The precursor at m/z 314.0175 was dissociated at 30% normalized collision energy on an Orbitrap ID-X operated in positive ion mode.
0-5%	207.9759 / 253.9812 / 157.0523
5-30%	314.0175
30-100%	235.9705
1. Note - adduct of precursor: [M+H]+
2. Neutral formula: C16H12BrNO
3. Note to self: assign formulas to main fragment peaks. 235.9705 C10H7BrNO+
4. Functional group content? benzene ring; pyridine; aryl bromide
5. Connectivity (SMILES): O=c1[nH]c2ccc(Br)cc2cc1Cc1ccccc1
